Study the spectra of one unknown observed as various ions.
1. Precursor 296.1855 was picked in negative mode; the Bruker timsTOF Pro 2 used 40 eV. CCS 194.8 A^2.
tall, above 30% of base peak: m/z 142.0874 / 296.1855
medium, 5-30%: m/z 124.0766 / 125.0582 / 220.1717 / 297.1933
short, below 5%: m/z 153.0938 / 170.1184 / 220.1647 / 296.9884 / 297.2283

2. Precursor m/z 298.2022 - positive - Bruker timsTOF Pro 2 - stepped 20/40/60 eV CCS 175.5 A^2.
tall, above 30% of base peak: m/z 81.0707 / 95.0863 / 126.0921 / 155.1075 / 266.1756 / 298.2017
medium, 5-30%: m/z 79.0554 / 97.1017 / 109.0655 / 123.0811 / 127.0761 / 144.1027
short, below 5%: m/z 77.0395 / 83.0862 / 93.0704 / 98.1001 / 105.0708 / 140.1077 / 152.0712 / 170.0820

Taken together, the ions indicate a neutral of 297.1928 from 296.1855 as [M-H]-; 297.1949 from 298.2022 as [M+H]+.
formula: C16H27NO4
fragments: from the [M+H]+ precursor, 266.1756 C15H24NO3+, 155.1075 C9H15O2+, 126.0921 C7H12NO+, 95.0863 C7H11+, 81.0707 C6H9+
smiles: COC1CCCC(CC(=O)NC2CCC(C(=O)O)CC2)C1
